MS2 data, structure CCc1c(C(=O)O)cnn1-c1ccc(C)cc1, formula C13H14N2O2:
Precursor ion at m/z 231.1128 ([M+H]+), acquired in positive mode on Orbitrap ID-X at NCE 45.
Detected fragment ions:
| m/z | rel. int. | ion |
|---|---|---|
| 159.092 | 100 | C10H11N2+ |
| 172.100 | 80 | C11H12N2+ |
| 132.081 | 65 |  |
| 187.123 | 61 | C12H15N2+ |
| 117.057 | 56 |  |
| 146.096 | 55 |  |
| 231.113 | 45 | C13H15N2O2+ |
| 130.065 | 44 |  |
